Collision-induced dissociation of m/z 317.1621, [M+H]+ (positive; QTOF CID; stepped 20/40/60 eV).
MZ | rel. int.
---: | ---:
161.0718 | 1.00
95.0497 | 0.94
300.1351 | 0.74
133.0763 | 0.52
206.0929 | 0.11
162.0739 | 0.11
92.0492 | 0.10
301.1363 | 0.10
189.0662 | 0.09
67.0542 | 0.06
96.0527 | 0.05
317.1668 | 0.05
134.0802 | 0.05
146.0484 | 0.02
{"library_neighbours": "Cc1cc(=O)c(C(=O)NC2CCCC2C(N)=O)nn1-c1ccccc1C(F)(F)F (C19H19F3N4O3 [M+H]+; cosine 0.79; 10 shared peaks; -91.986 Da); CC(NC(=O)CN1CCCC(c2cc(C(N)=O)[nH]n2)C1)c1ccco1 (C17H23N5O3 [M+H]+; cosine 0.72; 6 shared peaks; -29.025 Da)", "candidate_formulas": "C16H20N4O3 (+4.1 ppm), C14H22F2N4S (+4.7 ppm), C9H17FN10O2 (+8.9 ppm); 35 CHNOPSFCl formulas within 10 ppm", "formula": "C16H20N4O3", "fragments": "300.1351 C16H18N3O3+, 161.0718 C9H9N2O+, 95.0497 C6H7O+", "smiles": "Cn1c(=O)n(CC(=O)NC2CCCC2C(N)=O)c2ccccc21", "name": "2-[2-(3-methyl-2-oxo-2,3-dihydro-1H-1,3-benzodiazol-1-yl)acetamido]cyclopentane-1-carboxamide"}
